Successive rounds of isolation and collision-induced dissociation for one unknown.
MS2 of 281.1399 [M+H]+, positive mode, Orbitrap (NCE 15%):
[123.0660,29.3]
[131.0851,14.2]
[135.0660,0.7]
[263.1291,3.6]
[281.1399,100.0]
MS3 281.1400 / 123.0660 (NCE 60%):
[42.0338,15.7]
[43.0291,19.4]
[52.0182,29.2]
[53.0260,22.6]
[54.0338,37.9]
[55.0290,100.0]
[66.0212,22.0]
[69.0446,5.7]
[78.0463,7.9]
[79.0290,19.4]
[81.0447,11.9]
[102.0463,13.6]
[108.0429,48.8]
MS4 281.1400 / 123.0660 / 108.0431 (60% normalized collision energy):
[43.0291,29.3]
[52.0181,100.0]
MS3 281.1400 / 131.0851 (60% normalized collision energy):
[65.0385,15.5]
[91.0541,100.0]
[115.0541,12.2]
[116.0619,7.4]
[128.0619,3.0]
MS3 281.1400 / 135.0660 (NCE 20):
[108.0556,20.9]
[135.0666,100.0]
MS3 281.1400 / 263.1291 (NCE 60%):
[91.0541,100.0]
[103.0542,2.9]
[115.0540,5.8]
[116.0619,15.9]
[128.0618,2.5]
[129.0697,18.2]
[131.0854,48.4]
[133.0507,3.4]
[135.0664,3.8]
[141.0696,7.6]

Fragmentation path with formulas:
C16H17N4O+, minus C11H10O gives C5H7N4+, minus CH3 gives C4H4N4+
C16H17N4O+, minus C6H6N4O gives C10H11+
C16H17N4O+, minus C10H10O gives C6H7N4+
C16H17N4O+, minus H2O gives C16H15N4+
Formula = C16H16N4O
Smiles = Cn1cc(C#N)c(NC(=O)C2CCc3ccccc3C2)n1
